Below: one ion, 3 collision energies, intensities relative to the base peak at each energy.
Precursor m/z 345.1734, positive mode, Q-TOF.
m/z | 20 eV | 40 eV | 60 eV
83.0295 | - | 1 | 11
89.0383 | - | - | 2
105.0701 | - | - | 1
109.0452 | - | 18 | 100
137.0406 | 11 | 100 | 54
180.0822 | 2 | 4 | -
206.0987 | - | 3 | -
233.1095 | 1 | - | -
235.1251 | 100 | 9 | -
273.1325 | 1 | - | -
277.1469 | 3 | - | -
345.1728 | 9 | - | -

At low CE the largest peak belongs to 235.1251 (C13H16FN2O+); by high CE, 109.0452 (C7H6F+) is largest.
Q: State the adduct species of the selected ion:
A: [M+H]+
Q: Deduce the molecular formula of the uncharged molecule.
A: C18H21FN4O2
Q: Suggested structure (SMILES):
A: C1CC1c1nc(CN2CCN(C(=O)c3cc(F)ccc3C)CC2)no1
Q: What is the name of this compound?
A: 1-[(5-cyclopropyl-1,2,4-oxadiazol-3-yl)methyl]-4-(5-fluoro-2-methylbenzoyl)piperazine
